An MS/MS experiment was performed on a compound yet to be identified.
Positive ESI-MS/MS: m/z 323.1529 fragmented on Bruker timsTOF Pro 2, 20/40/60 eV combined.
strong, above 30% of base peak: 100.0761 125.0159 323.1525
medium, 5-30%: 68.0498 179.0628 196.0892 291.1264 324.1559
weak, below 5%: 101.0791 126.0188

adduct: [M+H]+
formula: C17H23ClN2O2
groups: amide; methoxy; secondary amine; benzene ring; pyrrolidine; aryl chloride
smiles: COC1CNC(C(=O)NCC2(c3ccccc3Cl)CCC2)C1
name: (2R,4S)-N-{[1-(2-chlorophenyl)cyclobutyl]methyl}-4-methoxypyrrolidine-2-carboxamide
